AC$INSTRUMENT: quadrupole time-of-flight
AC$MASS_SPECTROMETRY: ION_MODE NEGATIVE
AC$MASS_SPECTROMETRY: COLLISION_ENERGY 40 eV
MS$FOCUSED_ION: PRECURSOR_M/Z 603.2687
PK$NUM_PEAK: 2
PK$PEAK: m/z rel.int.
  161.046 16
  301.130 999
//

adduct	[2M-H]-
formula	C15H18N4O3
precursor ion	C30H35N8O6-
smiles	CC1(NC(=O)c2cnn3cccnc23)CCCCC1C(=O)O
